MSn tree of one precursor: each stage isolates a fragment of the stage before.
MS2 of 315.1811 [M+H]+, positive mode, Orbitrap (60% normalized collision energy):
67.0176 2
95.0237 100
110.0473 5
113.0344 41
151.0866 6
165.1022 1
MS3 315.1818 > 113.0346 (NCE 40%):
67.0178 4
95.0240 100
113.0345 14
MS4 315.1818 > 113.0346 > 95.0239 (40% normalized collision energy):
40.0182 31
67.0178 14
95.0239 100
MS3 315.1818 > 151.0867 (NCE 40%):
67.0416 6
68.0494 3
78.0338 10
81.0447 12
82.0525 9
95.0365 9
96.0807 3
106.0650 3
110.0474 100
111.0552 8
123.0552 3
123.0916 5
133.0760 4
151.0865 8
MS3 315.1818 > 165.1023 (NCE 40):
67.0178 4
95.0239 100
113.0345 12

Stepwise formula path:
C17H23N4O2+ -(C9H12N2O)-> C8H11N2O+
C17H23N4O2+ -(C8H10N2O)-> C9H13N2O+
FORMULA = C17H22N4O2
SMILES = CCC(CC)n1nccc1C(=O)N1CC(C)Oc2ncccc21
